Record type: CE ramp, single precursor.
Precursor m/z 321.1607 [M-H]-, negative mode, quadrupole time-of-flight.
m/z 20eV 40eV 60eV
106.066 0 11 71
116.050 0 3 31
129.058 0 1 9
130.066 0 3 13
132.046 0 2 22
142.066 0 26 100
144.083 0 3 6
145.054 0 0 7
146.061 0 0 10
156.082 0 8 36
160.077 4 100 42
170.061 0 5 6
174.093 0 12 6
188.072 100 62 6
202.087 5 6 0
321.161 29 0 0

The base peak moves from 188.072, C11H10NO2-, at the lowest energy to 142.066, C10H8N-, at the highest.
fragments	188.072 C11H10NO2-; 174.093 C11H12NO-; 160.077 C10H10NO-; 156.082 C11H10N-; 146.061 C9H8NO-; 142.066 C10H8N-; 132.046 C8H6NO-; 130.066 C9H8N-
formula	C20H22N2O2
smiles	Cc1ccccc1NC(=O)C1CC(=O)N(c2cccc(C)c2C)C1
